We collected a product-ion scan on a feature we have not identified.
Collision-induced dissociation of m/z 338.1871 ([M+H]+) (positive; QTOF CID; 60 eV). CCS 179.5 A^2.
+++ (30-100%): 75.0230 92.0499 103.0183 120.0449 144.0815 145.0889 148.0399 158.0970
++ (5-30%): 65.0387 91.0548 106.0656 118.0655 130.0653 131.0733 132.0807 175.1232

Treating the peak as [M+H]+ leaves a neutral of 338.1871 - 1.0073 = 337.1798 Da.
Exam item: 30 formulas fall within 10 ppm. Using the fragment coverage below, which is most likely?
C17H24FN3O3 -1.0 ppm, 100%
C20H23N3O2 +2.4 ppm, 100%
C18H28NO3P -2.5 ppm, 99%
C19H28ClNO2 -3.1 ppm, 99%
C17H27N3O2S -7.6 ppm, 100%
Coverage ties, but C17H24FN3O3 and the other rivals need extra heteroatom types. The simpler C20H23N3O2 is right (+2.4 ppm; RDBE 11).
Interpretation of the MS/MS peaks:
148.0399 C8H6NO2+, loss of C12H18N2
144.0815 C10H10N+, loss of C10H14N2O2
120.0449 C7H6NO+, loss of C13H18N2O
103.0183 C7H3O+, loss of C13H21N3O
92.0499 C6H6N+, loss of C14H18N2O2
Which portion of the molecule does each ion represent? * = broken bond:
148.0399 *C(=O)c1cccc(C(N)=O)c1
120.0449 *c1cccc(C(N)=O)c1
Best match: CCC1CN(C)c2ccccc2CN1C(=O)c1cccc(C(N)=O)c1 [C20H23N3O2]
